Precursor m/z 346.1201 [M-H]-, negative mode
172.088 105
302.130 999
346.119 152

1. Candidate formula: C20H17N3O3
2. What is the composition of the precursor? C20H16N3O3-
3. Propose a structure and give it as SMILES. N(C(=O)C1Cc2ccccc2C(=O)O1)c1c(C)cnn1-c1ccccc1
4. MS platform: Bruker timsTOF Pro 2
5. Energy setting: 20 eV
6. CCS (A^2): 180.0
